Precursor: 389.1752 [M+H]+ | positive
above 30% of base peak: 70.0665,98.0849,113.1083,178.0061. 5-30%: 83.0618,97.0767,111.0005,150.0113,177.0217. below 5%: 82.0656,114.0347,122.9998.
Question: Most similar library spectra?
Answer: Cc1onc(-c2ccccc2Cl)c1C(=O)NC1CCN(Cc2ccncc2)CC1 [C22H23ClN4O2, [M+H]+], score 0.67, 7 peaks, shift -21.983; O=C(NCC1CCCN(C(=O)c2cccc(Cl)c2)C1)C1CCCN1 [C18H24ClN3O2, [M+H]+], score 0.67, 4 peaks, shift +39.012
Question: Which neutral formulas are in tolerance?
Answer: C18H21F5N4 (-1.8 ppm), C17H28N2O6S (+2.9 ppm), C20H25ClN4O2 (+3.4 ppm), C19H29ClO6 (+6.8 ppm); 109 CHNOPSFCl formulas within 10 ppm
Question: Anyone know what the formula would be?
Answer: C20H25ClN4O2
Question: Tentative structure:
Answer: Cc1onc(-c2cccc(Cl)c2)c1C(=O)N1CC(CN2CCN(C)CC2)C1
Question: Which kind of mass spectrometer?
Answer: Bruker timsTOF Pro 2
Question: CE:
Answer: 60 eV
Question: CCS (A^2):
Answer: 183.2
